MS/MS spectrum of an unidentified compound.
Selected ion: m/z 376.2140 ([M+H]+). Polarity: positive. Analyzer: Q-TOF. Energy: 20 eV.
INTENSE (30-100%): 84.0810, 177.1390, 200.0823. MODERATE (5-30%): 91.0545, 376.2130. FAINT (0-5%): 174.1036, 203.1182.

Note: [M+H]+ assumed; M = 376.2140 - 1.0073 = 375.2067 Da.
Candidates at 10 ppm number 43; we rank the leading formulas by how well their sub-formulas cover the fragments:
C19H26FN5O2 -0.9 ppm, 100%
C22H25N5O +2.2 ppm, 100%
C17H25F4N5 +5.6 ppm, 100%
No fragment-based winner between C22H25N5O and C17H25F4N5; C22H25N5O is assigned (+2.2 ppm, RDBE 13).
Formulas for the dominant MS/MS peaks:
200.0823 C11H10N3O+, loss of C11H16N2
177.1390 C11H17N2+, loss of C11H9N3O
174.1036 C10H12N3+, loss of C12H14N2O
91.0545 C7H7+, loss of C15H19N5O; benzyl/tropylium
84.0810 C5H10N+, loss of C17H16N4O; tetrahydropyridinium (piperidine type)
Interpreted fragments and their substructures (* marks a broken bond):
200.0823 *C(=O)Nc1ccn(Cc2ccccc2)n1
177.1390 *N1CCCC(Nc2ccccc2)C1
174.1036 *Nc1ccn(Cc2ccccc2)n1
91.0545 *Cc1ccccc1
Confirmed: O=C(Nc1ccn(Cc2ccccc2)n1)N1CCCC(Nc2ccccc2)C1 (C22H25N5O).
